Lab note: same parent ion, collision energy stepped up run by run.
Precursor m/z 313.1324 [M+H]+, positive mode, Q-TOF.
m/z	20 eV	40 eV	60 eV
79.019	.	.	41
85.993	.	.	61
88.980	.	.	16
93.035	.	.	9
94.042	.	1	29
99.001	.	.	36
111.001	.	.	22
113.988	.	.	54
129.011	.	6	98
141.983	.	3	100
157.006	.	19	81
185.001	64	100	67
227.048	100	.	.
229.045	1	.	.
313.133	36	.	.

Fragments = 227.048 C11H12ClO3+; 185.001 C8H6ClO3+; 157.006 C7H6ClO2+; 129.011 C6H6ClO+; 111.001 C6H4Cl+; 79.019 C5H3O+
Formula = C15H21ClN2O3
Smiles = N1(C(=O)c2cc(Cl)c(OCCC)c(OC)c2)CCC(N)C1
